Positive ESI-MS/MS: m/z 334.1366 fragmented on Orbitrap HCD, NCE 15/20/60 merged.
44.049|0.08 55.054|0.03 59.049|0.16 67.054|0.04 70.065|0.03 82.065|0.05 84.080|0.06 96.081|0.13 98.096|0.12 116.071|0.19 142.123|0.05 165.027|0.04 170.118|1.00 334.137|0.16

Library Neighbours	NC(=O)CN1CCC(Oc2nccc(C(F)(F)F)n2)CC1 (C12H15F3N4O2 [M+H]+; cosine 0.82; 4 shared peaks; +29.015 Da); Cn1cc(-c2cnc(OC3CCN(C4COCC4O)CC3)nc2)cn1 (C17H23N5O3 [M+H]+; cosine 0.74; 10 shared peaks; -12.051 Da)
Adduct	[M+H]+
Neutral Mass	333.1300
Candidate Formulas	C9H19ClF3N7O (+0.5 ppm), C8H19F3N7O2P (+1.0 ppm), C14H18F3N3O3 (-2.1 ppm); 26 CHNOPSFCl formulas within 5 ppm
Formula	C14H18F3N3O3
Precursor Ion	C14H19F3N3O3+
Fragments	170.118 C9H16NO2+, 116.071 C5H10NO2+, 59.049 C3H7O+
Diagnostic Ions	84.080 = tetrahydropyridinium (piperidine type)
Rdbe	6
Groups	amide, piperidine, pyrimidine, trifluoromethyl
Smiles	CCOCC(=O)N1CCC(Oc2nccc(C(F)(F)F)n2)CC1
